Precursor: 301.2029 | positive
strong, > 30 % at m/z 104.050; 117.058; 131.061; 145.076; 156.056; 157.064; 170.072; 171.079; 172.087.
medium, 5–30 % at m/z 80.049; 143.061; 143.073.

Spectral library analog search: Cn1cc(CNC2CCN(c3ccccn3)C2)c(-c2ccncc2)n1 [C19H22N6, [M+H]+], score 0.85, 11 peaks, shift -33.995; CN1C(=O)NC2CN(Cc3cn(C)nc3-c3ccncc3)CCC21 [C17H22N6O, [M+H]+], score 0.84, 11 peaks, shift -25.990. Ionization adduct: [M+H]+. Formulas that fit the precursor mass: C14H25FN4O2 (-1.8 ppm), C17H24N4O (+2.0 ppm), C15H29N2O2P (-3.5 ppm), C16H29ClN2O (-4.1 ppm); 11 CHNOPSFCl formulas within 10 ppm. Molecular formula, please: C17H24N4O. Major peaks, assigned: 172.087 C10H10N3+, 170.072 C10H8N3+, 156.056 C9H6N3+. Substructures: alcohol, secondary amine, pyridine, pyrazole. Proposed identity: 1-[({[1-methyl-3-(pyridin-4-yl)-1H-pyrazol-4-yl]methyl}amino)methyl]cyclohexan-1-ol. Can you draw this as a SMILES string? Cn1cc(CNCC2(O)CCCCC2)c(-c2ccncc2)n1. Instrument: Bruker timsTOF Pro 2. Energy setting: 60 eV. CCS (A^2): 175.8.
